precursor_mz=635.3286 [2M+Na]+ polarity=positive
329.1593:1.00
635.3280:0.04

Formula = C15H22N4O3
Fragments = 329.1593 C15H22N4NaO3+
Instrument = Bruker timsTOF Pro 2
Collision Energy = 20 eV
Ccs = 250.5
